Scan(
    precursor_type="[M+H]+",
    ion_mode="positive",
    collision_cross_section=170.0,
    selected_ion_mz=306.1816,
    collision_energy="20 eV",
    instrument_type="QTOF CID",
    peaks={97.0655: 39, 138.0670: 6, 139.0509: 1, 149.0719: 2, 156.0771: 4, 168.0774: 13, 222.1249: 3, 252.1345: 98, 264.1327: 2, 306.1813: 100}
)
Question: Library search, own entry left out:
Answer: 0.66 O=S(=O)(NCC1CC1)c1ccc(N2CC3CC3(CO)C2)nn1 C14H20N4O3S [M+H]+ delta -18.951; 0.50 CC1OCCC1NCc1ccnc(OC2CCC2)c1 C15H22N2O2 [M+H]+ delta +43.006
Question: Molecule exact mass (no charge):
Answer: 305.1739
Question: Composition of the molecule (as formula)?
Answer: C16H23N3O3
Question: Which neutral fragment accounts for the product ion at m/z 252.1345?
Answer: C4H6
Question: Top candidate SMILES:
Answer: O=C(c1ccnn1C1CCC1)N1CCOC2(CCCOC2)C1
